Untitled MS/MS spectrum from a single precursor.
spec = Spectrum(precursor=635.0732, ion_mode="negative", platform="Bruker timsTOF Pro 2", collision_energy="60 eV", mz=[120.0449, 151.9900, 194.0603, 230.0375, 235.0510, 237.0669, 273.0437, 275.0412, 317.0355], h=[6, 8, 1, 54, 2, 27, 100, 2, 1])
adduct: [2M-H]-
formula: C15H11ClN2O4
smiles: NC(=O)c1cccc(C(=O)Nc2ccc(Cl)c(C(=O)O)c2)c1
name: 5-(3-carbamoylbenzamido)-2-chlorobenzoic acid
